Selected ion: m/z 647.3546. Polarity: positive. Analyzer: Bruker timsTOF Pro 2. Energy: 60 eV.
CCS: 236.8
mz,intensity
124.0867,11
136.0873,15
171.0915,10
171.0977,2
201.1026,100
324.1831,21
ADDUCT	[2M+H]+
FORMULA	C18H21N5O
SMILES	Cn1c(CN2CCOC(c3cccc(C#N)c3)C2)nnc1C1CC1
